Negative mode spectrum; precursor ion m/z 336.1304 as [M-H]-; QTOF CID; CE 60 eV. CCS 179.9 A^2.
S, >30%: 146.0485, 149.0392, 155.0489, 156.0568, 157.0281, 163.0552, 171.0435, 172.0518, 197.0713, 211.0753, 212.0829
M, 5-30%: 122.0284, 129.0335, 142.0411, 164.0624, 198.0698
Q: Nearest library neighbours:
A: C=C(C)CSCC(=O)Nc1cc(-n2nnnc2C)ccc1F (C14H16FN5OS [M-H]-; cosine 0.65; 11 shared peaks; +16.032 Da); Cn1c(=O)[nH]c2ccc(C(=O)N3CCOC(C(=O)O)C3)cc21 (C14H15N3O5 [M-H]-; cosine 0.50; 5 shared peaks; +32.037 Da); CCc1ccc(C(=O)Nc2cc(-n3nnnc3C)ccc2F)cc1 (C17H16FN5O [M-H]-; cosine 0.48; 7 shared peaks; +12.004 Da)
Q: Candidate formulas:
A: C15H20FN5OS (+1.2 ppm), C14H27NO4S2 (-1.4 ppm), C13H22F2N3O3P (+2.9 ppm), C17H18F3N3O (-7.5 ppm), C9H20ClF4N7 (-8.3 ppm); 47 CHNOPSFCl formulas within 10 ppm
Q: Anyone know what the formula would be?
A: C15H20FN5OS
Q: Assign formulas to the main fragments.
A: 142.0411 C8H4N3-
Q: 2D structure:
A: CC(C)C(SCC)C(=O)Nc1cc(-n2nnnc2C)ccc1F
